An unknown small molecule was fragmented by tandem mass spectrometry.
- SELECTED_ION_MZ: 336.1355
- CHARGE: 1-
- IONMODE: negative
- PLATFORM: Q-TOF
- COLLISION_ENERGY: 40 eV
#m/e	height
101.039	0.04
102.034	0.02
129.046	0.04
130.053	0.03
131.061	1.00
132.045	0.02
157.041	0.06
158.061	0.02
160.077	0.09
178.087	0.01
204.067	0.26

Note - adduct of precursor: [M-H]-. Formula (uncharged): C19H19N3O3. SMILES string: [nH]1nc(CC(=O)Nc2ccc(CC(C)C(=O)O)cc2)c2ccccc12. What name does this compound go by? 3-{4-[2-(1H-indazol-3-yl)acetamido]phenyl}-2-methylpropanoic acid.
